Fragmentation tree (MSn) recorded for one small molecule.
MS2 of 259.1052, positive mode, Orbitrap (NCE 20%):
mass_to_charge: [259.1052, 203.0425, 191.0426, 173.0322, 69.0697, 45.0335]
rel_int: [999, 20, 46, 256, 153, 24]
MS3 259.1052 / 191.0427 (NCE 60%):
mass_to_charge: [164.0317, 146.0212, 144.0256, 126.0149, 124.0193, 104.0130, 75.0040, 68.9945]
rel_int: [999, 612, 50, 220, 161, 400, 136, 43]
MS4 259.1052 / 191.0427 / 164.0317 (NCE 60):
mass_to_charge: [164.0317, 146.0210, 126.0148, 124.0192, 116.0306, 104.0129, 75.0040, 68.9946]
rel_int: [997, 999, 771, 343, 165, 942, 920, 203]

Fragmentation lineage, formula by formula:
C12H14F3N2O+, minus C5H8 gives C7H6F3N2O+, minus CHN gives C6H5F3NO+
Question: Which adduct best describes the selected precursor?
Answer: [M+H]+
Question: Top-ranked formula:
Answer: C12H13F3N2O
Question: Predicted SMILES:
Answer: CC(C)C1COC(c2cc(C(F)(F)F)ccn2)=N1
